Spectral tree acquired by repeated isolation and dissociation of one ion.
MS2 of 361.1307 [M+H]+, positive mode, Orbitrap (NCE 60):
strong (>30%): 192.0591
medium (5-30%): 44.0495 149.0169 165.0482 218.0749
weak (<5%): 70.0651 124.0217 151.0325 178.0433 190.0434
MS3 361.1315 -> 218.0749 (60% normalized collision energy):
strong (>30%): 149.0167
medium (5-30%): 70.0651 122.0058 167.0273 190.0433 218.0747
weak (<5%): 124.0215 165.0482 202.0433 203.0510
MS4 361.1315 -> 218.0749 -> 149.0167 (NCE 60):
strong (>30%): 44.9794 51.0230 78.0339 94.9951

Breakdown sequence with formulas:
C15H20F3N4OS+ -(C4H8F3NO)-> C11H12N3S+ -(C4H7N)-> C7H5N2S+
FORMULA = C15H19F3N4OS
SMILES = c1c(C)sc2ncnc(N3CCN(CC(C)(O)C(F)(F)F)CC3)c12
